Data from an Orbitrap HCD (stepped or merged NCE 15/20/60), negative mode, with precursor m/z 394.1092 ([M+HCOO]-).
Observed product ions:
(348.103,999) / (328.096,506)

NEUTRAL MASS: 349.1106
CANDIDATE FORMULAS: C13H20FN3O5S (+0.7 ppm), C18H21Cl2N3 (-0.7 ppm), C16H17ClFN5O (+1.2 ppm); 44 CHNOPSFCl formulas within 5 ppm
FORMULA: C16H17ClFN5O
FRAGMENTS: 348.103 C16H16ClFN5O-, 328.096 C16H15ClN5O-
SMILES: CC(C)C(Nc1nc2c(cnn2C)c(=O)[nH]1)c1ccc(Cl)cc1F
